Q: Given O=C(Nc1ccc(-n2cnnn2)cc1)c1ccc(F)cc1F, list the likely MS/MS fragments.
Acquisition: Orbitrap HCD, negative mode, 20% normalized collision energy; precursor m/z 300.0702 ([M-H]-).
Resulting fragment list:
<pre>
300.069 | 16
272.063 | 6
252.057 | 100
245.052 | 5
158.035 | 33
113.020 | 18
</pre>
